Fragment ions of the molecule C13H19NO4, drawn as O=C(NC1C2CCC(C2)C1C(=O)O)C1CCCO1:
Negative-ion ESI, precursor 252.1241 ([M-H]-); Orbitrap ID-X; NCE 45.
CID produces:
strong (>30%): 84.0450 [C4H6NO-] 114.0557 [C5H8NO2-]
medium (5-30%): 41.9981 [CNO-] 72.0086 [C2H2NO2-] 252.1245 [C13H18NO4-]
weak (<5%): 96.0451 [C5H6NO-] 137.0605 [C8H9O2-]
